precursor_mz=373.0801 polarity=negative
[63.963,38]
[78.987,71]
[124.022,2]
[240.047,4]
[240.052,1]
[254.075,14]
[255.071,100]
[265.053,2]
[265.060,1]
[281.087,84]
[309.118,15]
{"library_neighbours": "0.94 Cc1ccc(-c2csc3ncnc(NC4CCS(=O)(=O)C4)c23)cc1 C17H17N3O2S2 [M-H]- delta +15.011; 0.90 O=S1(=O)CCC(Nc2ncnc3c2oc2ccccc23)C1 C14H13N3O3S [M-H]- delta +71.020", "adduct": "[M-H]-", "formula": "C17H18N4O2S2", "smiles": "Cc1sc2nc(-c3cccnc3)nc(NC3CCS(=O)(=O)C3)c2c1C", "instrument": "Bruker timsTOF Pro 2", "collision_energy": "40 eV", "ccs": "191.0"}
